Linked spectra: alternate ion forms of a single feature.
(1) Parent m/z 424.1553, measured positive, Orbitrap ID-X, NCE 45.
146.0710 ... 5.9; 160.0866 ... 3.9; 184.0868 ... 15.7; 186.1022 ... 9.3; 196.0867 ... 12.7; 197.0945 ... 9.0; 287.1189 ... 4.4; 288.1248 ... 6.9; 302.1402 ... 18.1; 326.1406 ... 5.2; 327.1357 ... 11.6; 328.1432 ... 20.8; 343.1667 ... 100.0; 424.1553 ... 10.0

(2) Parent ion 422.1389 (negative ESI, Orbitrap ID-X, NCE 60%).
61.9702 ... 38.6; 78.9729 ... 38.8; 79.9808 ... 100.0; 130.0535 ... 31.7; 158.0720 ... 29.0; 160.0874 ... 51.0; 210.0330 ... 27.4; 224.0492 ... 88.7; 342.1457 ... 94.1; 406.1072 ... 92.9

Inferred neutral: 423.1480 from 424.1553 as [M+H]+, 423.1462 from 422.1389 as [M-H]-
{"formula": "C20H21N7O2S", "fragments": "from the [M+H]+ precursor, 343.1667 C20H19N6+, 328.1432 C19H16N6+, 327.1357 C19H15N6+, 196.0867 C12H10N3+, 184.0868 C11H10N3+", "smiles": "Cc1ccc(Nc2nccc(N(C)c3ccc4c(C)[nH]nc4c3)n2)cc1S(N)(=O)=O", "name": "VEGFR-2-IN-6"}
